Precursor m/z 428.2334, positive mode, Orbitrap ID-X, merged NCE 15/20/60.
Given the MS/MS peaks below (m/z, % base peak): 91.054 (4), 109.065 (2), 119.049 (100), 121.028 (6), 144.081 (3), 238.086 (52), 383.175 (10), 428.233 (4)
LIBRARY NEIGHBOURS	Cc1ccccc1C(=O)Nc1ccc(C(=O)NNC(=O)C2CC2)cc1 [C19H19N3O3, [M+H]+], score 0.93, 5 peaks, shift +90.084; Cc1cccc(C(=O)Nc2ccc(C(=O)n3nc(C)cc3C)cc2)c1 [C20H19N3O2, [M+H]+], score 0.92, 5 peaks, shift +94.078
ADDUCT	[M+H]+
CANDIDATE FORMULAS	C27H29N3O2 (+0.3 ppm), C22H32F3N3S (-1.8 ppm), C19H33N5O4S (+1.9 ppm), C16H32ClF2N7O2 (-3.0 ppm); 45 CHNOPSFCl formulas within 5 ppm
FORMULA	C27H29N3O2
FRAGMENTS	383.175 C25H23N2O2+; 238.086 C15H12NO2+; 119.049 C8H7O+; 91.054 C7H7+
CLASS	Benzene and substituted derivatives / Anilides
SMILES	Cc1ccccc1C(=O)Nc1ccc(C(=O)N2CCCC(N(C)C)c3ccccc32)cc1
NAME	Mozavaptan
